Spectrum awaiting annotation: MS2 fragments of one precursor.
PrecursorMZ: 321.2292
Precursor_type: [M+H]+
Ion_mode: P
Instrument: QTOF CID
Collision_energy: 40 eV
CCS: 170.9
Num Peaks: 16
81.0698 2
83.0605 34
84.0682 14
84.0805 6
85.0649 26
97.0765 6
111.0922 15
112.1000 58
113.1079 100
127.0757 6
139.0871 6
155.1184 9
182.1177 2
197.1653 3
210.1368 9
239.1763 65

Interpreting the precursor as [M+H]+ gives M = 321.2292 - 1.0073, i.e. 320.2219 Da.
12 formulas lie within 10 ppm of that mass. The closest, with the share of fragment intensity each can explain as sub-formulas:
C10H28N10S 0.0 ppm, 81%
C14H29FN4O3 -1.4 ppm, 76%
C17H28N4O2 +2.2 ppm, 98%
C15H33N2O3P -3.0 ppm, 76%
C17H28N4O2 accounts for the largest share of fragment intensity and is selected (+2.2 ppm, RDBE 6).
So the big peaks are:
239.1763 C13H23N2O2+, loss of C4H6N2
113.1079 C6H13N2+, loss of C11H16N2O2
112.1000 C6H12N2+, loss of C11H17N2O2
85.0649 C5H9O+, loss of C12H20N4O
83.0605 C4H7N2+, loss of C13H22N2O2
Confirmed: CCN1CCN(C(=O)CC2CCCCO2)CC1c1nccn1C (C17H28N4O2).
